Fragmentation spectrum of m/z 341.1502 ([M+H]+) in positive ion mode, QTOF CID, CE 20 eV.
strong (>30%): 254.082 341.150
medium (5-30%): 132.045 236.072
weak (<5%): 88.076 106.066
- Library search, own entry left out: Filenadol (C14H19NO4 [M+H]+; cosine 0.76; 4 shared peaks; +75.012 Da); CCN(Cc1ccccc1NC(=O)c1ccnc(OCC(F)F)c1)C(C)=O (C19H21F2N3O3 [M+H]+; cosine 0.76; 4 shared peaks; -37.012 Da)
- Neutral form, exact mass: 340.1423
- Candidate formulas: C14H23F3N2O2S (-0.9 ppm), C13H26Cl2N4O2 (-1.1 ppm), C19H20N2O4 (+1.8 ppm), C16H21F5O2 (-9.5 ppm); 60 CHNOPSFCl formulas within 10 ppm
- Which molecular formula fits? C19H20N2O4
- Label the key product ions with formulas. 254.082 C15H12NO3+, 236.072 C15H10NO2+, 132.045 C8H6NO+
- Structure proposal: O=C(O)c1cccc(C(=O)Nc2ccccc2CN2CCOCC2)c1
